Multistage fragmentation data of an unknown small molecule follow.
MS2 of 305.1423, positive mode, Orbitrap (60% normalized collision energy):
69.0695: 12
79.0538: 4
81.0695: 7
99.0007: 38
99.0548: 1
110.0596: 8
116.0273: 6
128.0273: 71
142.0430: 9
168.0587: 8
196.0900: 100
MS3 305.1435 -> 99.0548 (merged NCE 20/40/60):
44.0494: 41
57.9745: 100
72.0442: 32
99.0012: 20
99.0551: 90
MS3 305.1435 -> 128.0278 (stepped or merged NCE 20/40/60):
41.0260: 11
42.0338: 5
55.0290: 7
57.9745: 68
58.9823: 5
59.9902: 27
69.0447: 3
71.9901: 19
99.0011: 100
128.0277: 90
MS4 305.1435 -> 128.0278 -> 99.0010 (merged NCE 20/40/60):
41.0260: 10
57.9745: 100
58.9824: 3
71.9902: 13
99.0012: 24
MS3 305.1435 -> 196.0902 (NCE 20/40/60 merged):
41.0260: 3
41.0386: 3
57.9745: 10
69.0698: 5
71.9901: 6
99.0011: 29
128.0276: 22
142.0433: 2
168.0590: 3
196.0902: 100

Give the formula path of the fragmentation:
C15H21N4OS+ -(C11H15NO)-> C4H6N3S+ -(CH3N)-> C3H3N2S+
C15H21N4OS+ -(C6H7NO)-> C9H14N3S+
Q: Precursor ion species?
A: [M+H]+
Q: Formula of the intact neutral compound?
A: C15H20N4OS
Q: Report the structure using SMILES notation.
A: Cc1cc(OCC2CCN(c3nnc(C)s3)CC2)ccn1
